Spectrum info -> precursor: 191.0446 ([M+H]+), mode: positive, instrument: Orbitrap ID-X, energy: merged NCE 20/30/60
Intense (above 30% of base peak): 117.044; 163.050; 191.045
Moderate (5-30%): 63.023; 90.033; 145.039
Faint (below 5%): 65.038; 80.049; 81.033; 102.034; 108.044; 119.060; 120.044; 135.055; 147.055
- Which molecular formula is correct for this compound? C9H6N2O3
- Major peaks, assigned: 163.050 C8H7N2O2+, 147.055 C8H7N2O+, 145.039 C8H5N2O+, 117.044 C7H5N2+
- Candidate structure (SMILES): O=C(O)c1ccc2c(=O)[nH]ccc2n1
